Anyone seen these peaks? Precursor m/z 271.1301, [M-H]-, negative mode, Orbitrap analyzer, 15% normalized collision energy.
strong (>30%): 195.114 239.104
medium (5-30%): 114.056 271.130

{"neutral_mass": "272.1372", "formula": "C12H20N2O5", "fragments": "239.104 C11H15N2O4-, 195.114 C10H15N2O2-, 114.056 C5H8NO2-", "smiles": "C(C)(C)C(NC(=O)OC)C(=O)N1CCCC1C(=O)O"}
